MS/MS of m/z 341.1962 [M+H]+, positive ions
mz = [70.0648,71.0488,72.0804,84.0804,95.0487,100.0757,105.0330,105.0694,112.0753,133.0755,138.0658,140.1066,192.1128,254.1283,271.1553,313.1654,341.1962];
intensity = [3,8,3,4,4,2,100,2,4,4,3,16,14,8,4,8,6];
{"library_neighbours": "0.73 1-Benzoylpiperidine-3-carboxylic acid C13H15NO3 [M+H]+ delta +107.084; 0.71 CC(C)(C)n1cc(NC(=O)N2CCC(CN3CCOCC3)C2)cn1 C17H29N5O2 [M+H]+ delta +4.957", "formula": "C19H24N4O2", "diagnostic_ions": "105.0330 = benzoyl; 84.0804 = tetrahydropyridinium (piperidine type)", "smiles": "O=C(Nc1cn[nH]c1C1CCCN(C2CCOC2)C1)c1ccccc1", "instrument": "Orbitrap ID-X", "collision_energy": "NCE 45%"}
